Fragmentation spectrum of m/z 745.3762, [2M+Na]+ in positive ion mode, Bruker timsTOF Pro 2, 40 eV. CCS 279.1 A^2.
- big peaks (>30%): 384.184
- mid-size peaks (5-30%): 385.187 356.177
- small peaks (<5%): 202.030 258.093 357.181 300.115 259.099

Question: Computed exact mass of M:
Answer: 361.1936
Question: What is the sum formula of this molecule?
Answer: C18H27N5OS
Question: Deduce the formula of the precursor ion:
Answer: C36H54N10NaO2S2+
Question: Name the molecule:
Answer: N-benzyl-N-tert-butyl-2-{[1-(2-methylpropyl)-1H-1,2,3,4-tetrazol-5-yl]sulfanyl}acetamide
Question: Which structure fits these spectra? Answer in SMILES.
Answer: CC(C)Cn1nnnc1SCC(=O)N(Cc1ccccc1)C(C)(C)C
